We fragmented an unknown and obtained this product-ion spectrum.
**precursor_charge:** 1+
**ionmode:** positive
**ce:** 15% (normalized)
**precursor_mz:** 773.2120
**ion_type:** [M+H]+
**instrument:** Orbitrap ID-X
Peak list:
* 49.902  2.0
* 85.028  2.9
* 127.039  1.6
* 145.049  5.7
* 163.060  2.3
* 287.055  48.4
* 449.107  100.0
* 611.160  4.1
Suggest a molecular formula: C33H40O21. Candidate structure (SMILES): O=c1c(OC2OC(CO)C(O)C(O)C2OC2OC(CO)C(O)C(O)C2O)c(-c2ccc(O)cc2)oc2cc(OC3OC(CO)C(O)C(O)C3O)cc(O)c12. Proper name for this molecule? Kaempferol 3-sophoroside-7-glucoside.
